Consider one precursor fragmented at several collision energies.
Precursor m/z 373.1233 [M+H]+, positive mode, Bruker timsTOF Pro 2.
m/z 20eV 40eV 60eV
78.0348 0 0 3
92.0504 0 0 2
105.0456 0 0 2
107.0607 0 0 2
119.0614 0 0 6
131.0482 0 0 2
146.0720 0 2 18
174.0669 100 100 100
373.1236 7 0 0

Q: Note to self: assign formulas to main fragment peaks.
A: 174.0669 C9H8N3O+
Q: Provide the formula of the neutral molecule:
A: C19H18ClFN4O
Q: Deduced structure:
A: Cc1cc(C)n2ncc(C(=O)N(Cc3c(F)cccc3Cl)C3CC3)c2n1
